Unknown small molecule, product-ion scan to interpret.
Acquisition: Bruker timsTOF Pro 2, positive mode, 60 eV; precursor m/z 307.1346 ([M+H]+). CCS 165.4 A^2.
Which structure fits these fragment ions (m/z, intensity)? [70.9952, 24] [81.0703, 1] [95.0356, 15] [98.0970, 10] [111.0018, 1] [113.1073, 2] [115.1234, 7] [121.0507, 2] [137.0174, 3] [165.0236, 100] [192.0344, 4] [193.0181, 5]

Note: [M+H]+ assumed; M = 307.1346 - 1.0073 = 306.1273 Da.
Elemental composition C13H18N6OS (+3.4 ppm, RDBE 8), picked from 41 formulas within 10 ppm.
Breaking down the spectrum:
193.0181 C7H5N4OS+, loss of C6H14N2
192.0344 C7H6N5S+, loss of C6H13NO
165.0236 C6H5N4S+, loss of C7H14N2O
115.1234 C6H15N2+, loss of C7H4N4OS
98.0970 C6H12N+, loss of C7H7N5OS
Matched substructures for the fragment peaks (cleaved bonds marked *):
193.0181 *C(=O)Cc1csc(-c2nnc[nH]2)n1
165.0236 *Cc1csc(-c2nnc[nH]2)n1
115.1234 *N1CC(C)NC(C)C1
98.0970 *CC(C)NC(C)C*
In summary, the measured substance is CC1CN(C(=O)Cc2csc(-c3nnc[nH]3)n2)CC(C)N1, of composition C13H18N6OS.
